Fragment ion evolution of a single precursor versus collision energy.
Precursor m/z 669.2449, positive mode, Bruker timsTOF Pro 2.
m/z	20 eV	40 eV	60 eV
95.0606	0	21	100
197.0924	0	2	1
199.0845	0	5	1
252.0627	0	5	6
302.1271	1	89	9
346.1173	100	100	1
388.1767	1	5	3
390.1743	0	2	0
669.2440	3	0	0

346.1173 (C18H17N3NaO3+) is most intense at low collision energy but is overtaken by 95.0606 (C5H7N2+) at high collision energy.
Precursor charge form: [2M+Na]+. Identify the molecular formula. C18H17N3O3. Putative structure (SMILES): C(=O)(OCc1cnn(C)c1)c1nc(-c2ccccc2)oc1C1CC1.
